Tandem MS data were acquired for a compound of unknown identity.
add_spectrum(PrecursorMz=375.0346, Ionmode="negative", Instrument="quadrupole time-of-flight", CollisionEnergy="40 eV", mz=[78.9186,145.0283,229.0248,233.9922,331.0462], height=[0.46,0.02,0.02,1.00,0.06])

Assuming [M-H]-, subtracting the adduct gives 375.0346 + 1.0073 = 376.0419 Da for the neutral.
Allowing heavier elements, C17H17BrN2O3 fits at -1.0 ppm (RDBE 10).
Assigned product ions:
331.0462 C16H16BrN2O-, loss of carbon dioxide (CO2)
233.9922 C11H9BrN-, loss of C6H7NO3
78.9186 Br-, loss of C17H16N2O3; bromide
The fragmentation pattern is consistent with Cn1c(C(=O)N2CCC(C(=O)O)C2)ccc1-c1cccc(Br)c1, formula C17H17BrN2O3.
